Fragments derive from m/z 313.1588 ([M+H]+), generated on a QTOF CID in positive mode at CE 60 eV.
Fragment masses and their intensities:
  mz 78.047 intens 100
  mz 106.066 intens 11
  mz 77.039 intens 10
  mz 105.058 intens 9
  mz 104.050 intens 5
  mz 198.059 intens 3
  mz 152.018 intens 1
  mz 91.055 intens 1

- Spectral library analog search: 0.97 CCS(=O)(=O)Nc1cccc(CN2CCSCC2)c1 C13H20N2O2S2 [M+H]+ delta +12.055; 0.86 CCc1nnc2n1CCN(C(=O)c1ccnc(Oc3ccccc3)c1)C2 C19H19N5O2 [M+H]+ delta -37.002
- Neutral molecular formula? C15H24N2O3S
- Which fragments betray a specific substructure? 77.039 = phenyl
- Can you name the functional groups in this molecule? tertiary amine, aniline nitrogen, sulfonamide, benzene ring, morpholine
- Canonical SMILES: CCS(=O)(=O)Nc1cccc(CN2CC(C)OC(C)C2)c1
